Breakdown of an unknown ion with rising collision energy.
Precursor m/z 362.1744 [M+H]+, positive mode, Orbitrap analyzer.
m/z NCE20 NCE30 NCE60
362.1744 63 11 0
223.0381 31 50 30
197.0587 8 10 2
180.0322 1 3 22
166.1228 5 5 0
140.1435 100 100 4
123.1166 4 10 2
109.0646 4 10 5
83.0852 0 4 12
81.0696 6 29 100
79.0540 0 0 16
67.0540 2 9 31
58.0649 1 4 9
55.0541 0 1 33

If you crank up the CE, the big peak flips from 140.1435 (C9H18N+) to 81.0696 (C6H9+).
1. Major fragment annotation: 223.0381 C9H8ClN4O+; 180.0322 C8H7ClN3+; 140.1435 C9H18N+; 123.1166 C9H15+; 83.0852 C6H11+; 81.0696 C6H9+; 79.0540 C6H7+; 67.0540 C5H7+
2. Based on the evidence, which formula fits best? C18H24ClN5O
3. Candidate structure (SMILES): O=C(NCCc1cnc2c(Cl)cnn2c1)N1CC(C2CCCCC2)C1
